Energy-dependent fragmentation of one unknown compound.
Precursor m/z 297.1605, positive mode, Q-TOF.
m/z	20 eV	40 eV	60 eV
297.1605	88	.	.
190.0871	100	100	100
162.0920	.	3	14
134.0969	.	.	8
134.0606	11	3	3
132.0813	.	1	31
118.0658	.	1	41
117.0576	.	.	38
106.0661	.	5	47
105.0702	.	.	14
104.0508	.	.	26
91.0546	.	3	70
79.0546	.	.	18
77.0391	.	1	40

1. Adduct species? [M+H]+
2. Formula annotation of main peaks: 190.0871 C11H12NO2+, 162.0920 C10H12NO+, 134.0606 C8H8NO+, 132.0813 C9H10N+, 118.0658 C8H8N+, 117.0576 C8H7N+, 106.0661 C7H8N+, 104.0508 C7H6N+
3. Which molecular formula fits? C18H20N2O2
4. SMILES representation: O1CCN(c2ccc(C(=O)N(C)c3ccccc3)cc2)CC1
